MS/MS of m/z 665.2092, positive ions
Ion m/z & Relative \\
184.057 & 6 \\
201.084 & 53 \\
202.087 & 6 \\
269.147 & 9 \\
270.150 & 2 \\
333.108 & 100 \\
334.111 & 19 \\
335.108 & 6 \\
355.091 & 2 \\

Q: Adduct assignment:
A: [2M+H]+
Q: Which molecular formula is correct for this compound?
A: C14H18F2N2O3S
Q: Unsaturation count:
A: 6
Q: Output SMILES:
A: CC1(CS(=O)(=O)NCCNC(=O)c2c(F)cccc2F)CC1
Q: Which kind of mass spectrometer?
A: Bruker timsTOF Pro 2
Q: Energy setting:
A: 20 eV
Q: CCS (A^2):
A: 237.9
